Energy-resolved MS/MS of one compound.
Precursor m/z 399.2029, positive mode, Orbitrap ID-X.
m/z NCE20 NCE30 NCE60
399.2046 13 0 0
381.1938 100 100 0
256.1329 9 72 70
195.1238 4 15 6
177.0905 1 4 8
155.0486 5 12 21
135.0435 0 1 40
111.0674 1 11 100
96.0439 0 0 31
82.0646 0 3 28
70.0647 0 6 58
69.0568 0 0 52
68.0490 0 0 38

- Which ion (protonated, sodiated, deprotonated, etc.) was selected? [M+H]+
- Main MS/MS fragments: 381.1938 C21H25N4O3+, 256.1329 C16H18NO2+, 195.1238 C9H15N4O+, 155.0486 C11H7O+, 135.0435 C8H7O2+, 96.0439 C5H6NO+, 82.0646 C5H8N+, 70.0647 C4H8N+
- Composition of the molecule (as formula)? C21H26N4O4
- Deduced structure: CC(=O)Nc1cnn(C2CCN(C(=O)COc3cccc4c3OC(C)(C)C4)C2)c1
